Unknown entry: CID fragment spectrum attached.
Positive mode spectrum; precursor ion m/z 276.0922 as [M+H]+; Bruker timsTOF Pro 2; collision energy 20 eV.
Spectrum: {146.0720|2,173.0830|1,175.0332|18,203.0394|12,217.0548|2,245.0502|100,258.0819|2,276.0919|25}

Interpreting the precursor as [M+H]+ gives M = 276.0922 - 1.0073, i.e. 275.0849 Da.
Elemental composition C12H13N5OS (+3.1 ppm, RDBE 9), picked from 31 formulas within 10 ppm.
Which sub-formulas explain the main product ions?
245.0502 C11H9N4OS+, loss of methylamine (CH5N)
203.0394 C9H7N4S+, loss of C3H7NO
Fragment-to-structure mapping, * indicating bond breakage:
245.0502 *C(=O)CSc1nnc2n(C)c3ccccc3n12
203.0394 *Sc1nnc2n(C)c3ccccc3n12
Solution: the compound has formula C12H13N5OS and SMILES CNC(=O)CSc1nnc2n(C)c3ccccc3n12.
Exact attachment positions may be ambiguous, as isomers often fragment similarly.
